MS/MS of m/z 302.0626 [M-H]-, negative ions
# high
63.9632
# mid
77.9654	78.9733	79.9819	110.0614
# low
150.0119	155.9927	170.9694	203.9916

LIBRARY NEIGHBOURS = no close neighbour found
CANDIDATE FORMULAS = C13H18ClNO3S (+0.9 ppm), C9H16F3N3OS2 (+3.9 ppm), C9H20Cl2N3O2P (+9.4 ppm), C9H22NO4PS2 (-9.6 ppm), C9H14ClN7OS (+9.8 ppm); 52 CHNOPSFCl formulas within 10 ppm
FORMULA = C13H18ClNO3S
FRAGMENTS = 170.9694 C7H4ClOS-; 79.9819 H2NO2S-; 78.9733 HNO2S-; 77.9654 NO2S-; 63.9632 O2S-
SMILES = C1CC(NS(=O)(=O)c2cccc(Cl)c2C)CCC1O
NAME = 3-chloro-N-(4-hydroxycyclohexyl)-2-methylbenzene-1-sulfonamide
INSTRUMENT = Bruker timsTOF Pro 2
COLLISION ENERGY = 60 eV
CCS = 166.9
